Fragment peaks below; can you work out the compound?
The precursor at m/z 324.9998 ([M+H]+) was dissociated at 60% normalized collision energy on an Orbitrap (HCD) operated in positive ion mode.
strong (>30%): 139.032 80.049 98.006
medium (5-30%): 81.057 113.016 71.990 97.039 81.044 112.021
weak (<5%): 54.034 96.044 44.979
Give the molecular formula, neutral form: C13H13BrN2OS. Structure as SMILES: C(CSc1ncccn1)Oc1ccc(C)cc1Br.
